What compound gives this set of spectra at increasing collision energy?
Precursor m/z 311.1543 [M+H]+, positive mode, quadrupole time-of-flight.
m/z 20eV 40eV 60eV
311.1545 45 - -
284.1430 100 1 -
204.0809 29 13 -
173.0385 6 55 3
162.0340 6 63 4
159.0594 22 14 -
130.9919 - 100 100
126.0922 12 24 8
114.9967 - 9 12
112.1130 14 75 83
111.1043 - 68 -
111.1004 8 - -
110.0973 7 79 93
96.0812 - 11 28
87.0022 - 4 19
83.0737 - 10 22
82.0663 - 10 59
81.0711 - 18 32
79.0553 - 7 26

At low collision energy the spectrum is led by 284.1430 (C13H22N3O2S+); at high energy, 130.9919 (C3H3N2O2S+) takes over.
Which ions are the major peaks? 284.1430 C13H22N3O2S+; 204.0809 C7H14N3O2S+; 159.0594 C6H11N2OS+; 130.9919 C3H3N2O2S+; 114.9967 C3H3N2OS+; 112.1130 C7H14N+; 111.1043 C7H13N+; 110.0973 C7H12N+. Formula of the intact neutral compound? C14H22N4O2S. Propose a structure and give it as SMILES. CC(C)n1cnc(S(=O)(=O)N(C)C2(C#N)CCCCC2)c1. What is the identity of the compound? N-(1-cyanocyclohexyl)-N-methyl-1-(propan-2-yl)-1H-imidazole-4-sulfonamide.
